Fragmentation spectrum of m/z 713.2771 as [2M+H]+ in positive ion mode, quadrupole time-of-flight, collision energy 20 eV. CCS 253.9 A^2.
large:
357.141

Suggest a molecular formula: C17H19F3N2O3
